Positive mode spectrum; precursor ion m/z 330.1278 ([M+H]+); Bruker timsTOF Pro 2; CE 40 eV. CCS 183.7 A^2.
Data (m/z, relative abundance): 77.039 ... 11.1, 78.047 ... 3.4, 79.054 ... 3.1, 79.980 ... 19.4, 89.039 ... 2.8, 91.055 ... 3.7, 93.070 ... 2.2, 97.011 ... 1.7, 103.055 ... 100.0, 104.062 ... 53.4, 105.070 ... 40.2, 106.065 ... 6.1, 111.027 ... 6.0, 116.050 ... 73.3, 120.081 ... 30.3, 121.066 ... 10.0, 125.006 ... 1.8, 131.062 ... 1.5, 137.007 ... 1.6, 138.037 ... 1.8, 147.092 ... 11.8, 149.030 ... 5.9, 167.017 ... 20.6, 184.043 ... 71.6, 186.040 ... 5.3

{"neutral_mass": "329.1198", "candidate_formulas": "C17H19N3O2S (+2.2 ppm), C14H17F6NO (-2.8 ppm), C16H21ClFNO3 (+3.4 ppm), C10H19F3N5O2P (-7.1 ppm), C14H21Cl2N5 (+9.5 ppm); 54 CHNOPSFCl formulas within 10 ppm", "formula": "C17H19N3O2S", "precursor_ion": "C17H20N3O2S+", "smiles": "CC(c1cccc(S(N)(=O)=O)c1)N(C)Cc1ccc(C#N)cc1"}
